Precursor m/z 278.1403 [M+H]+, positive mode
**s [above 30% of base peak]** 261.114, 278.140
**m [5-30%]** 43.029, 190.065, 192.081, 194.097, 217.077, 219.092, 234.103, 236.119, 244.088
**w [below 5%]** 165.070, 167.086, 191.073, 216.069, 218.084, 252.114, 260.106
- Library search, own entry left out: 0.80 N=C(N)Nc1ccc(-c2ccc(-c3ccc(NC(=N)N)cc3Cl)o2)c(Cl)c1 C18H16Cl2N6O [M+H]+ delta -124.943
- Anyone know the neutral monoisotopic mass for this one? 277.1327
- Possible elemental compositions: C16H15N5 (+1.0 ppm), C13H24FNS2 (-1.4 ppm), C8H16F5N5 (+1.6 ppm), C13H16FN5O (-3.1 ppm), C8H19N7O2S (+3.4 ppm); 6 CHNOPSFCl formulas within 5 ppm
- Identify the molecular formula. C16H15N5
- Precursor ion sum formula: C16H16N5+
- Fragment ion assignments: 261.114 C16H13N4+, 244.088 C16H10N3+, 236.119 C15H14N3+, 219.092 C15H11N2+, 43.029 CH3N2+
- Losses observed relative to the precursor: H3N (ammonia) to 261.114
- Note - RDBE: 12
- Which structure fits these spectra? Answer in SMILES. N=C(N)c1ccc(-c2cc3ccc(C(=N)N)cc3[nH]2)cc1
- Chemical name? dapi
- Instrument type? Orbitrap ID-X
- Which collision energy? stepped or merged NCE 20/45/60
